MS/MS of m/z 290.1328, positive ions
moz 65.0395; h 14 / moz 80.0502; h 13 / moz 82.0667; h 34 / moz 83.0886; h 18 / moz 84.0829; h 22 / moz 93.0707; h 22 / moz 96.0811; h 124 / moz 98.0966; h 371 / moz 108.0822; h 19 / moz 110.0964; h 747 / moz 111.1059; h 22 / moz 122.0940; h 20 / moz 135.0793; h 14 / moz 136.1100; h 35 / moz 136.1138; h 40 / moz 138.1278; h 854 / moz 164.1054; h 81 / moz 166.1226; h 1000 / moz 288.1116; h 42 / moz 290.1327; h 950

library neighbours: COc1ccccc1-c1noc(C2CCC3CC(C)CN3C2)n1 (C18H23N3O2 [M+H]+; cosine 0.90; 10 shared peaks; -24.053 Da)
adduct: [M+H]+
candidate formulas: C15H19N3OS (+2.2 ppm), C13H24NO2PS (-3.5 ppm), C14H21ClFNO2 (+3.6 ppm), C9H21F2N3O3S (-5.7 ppm), C10H19F4N3S (+6.7 ppm); 27 CHNOPSFCl formulas within 10 ppm
formula: C15H19N3OS
precursor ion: C15H20N3OS+
name: 2-methyl-6-[3-(thiophen-3-yl)-1,2,4-oxadiazol-5-yl]-octahydroindolizine
smiles: c1(-c2ccsc2)noc(C2CCC3CC(C)CN3C2)n1
instrument: Bruker timsTOF Pro 2
collision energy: stepped 20/40/60 eV
ccs: 167.8
